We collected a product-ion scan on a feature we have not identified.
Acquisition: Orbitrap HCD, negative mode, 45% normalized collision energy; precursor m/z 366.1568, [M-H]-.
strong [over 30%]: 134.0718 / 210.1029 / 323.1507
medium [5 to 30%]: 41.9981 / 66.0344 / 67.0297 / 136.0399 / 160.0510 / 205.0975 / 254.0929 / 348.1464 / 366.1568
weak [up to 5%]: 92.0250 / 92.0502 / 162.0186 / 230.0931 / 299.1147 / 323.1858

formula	C19H21N5O3
smiles	n1cc(C(=O)Nc2cccc(C(=O)N3CCOCC3)c2)c(N)nc1C1CC1
